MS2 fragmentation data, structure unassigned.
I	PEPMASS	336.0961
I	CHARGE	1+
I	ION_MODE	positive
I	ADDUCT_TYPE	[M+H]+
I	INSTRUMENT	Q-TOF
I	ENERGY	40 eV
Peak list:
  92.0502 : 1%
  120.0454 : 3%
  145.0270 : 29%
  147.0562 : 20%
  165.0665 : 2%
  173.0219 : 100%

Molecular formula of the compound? C16H12F3N3O2. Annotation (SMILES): Cc1oc2ncnc(NC(=O)c3ccccc3C(F)(F)F)c2c1C.
